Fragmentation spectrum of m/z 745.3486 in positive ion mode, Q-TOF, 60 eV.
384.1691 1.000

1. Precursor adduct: [2M+Na]+
2. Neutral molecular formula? C22H23N3O2
3. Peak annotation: 384.1691 C22H23N3NaO2+
4. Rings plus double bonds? 13
